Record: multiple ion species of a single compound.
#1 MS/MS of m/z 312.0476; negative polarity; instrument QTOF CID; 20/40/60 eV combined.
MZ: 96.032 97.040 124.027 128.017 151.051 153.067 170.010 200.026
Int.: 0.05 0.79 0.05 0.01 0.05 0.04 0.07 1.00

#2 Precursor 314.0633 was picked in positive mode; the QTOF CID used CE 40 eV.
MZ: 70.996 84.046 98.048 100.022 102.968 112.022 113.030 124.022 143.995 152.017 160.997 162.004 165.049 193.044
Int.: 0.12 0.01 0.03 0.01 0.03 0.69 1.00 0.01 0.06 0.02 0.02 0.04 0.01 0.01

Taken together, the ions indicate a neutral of 313.0549 from 312.0476 as [M-H]-; 313.0560 from 314.0633 as [M+H]+.
Q: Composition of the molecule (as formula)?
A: C12H15N3O3S2
Q: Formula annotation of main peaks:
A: from the [M+H]+ precursor, 162.004 C5H8NOS2+, 143.995 C5H6NS2+, 113.030 C5H7NS+, 112.022 C5H6NS+, 70.996 C3H3S+
Q: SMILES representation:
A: c1(C)nc(CS(=O)C(C)C(=O)Nc2cc(C)no2)cs1
